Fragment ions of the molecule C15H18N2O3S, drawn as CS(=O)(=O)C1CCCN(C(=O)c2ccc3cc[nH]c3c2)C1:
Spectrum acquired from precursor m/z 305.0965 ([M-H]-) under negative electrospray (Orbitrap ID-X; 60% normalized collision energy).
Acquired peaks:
strong (>30%): 78.9854 63.9619 225.1026
medium (5-30%): 171.0557 115.0422 41.9981 185.0714 116.0501 197.0713
weak (<5%): 118.0295
